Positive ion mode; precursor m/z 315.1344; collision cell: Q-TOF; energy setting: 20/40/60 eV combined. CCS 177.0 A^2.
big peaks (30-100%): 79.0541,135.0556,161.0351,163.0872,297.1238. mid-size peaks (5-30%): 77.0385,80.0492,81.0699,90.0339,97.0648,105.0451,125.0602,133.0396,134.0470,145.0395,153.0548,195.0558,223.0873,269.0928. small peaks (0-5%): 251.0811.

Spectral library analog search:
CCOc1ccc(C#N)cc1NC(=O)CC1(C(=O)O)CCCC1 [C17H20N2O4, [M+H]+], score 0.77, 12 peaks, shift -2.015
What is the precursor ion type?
[M+H]+
Candidate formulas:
C10H18N8O2S (-0.7 ppm), C17H18N2O4 (+1.5 ppm), C18H14N6 (-2.8 ppm), C9H22N4O6S (+3.6 ppm), C12H24FO6P (-7.4 ppm); 47 CHNOPSFCl formulas within 10 ppm
Top-ranked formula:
C17H18N2O4
What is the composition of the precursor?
C17H19N2O4+
Structure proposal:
O=C(O)C1CC=CCC1C(=O)Nc1cc(C#N)ccc1OCC
